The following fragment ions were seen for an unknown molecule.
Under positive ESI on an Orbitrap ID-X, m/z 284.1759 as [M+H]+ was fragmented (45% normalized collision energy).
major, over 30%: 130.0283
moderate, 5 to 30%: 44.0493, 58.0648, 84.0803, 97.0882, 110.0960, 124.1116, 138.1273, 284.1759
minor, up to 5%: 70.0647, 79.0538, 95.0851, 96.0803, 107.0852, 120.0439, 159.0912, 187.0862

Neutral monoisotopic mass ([M+H]+): 284.1759 - 1.0073 = 283.1686 Da
Candidates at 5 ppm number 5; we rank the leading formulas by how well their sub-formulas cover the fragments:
C17H21N3O +0.6 ppm, 100%
C9H23ClFN7 -0.4 ppm, 78%
C14H22FN3O2 -3.5 ppm, 51%
C7H19F2N9O +2.0 ppm, 43%
The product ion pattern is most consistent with C17H21N3O (mass error +0.6 ppm, RDBE 9).
Interpretation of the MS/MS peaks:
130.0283 C8H4NO+, loss of C9H18N2
110.0960 C7H12N+, loss of C10H10N2O
84.0803 C5H10N+, loss of C12H12N2O; tetrahydropyridinium (piperidine type)
58.0648 C3H8N+, loss of C14H14N2O
44.0493 C2H6N+, loss of C15H16N2O
Observed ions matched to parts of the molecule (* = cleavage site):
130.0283 *C(=O)c1cccc(C#N)c1
58.0648 *CCN(*)C
Structure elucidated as CN1CCCC2CN(C(=O)c3cccc(C#N)c3)CCC21; its formula is C17H21N3O.
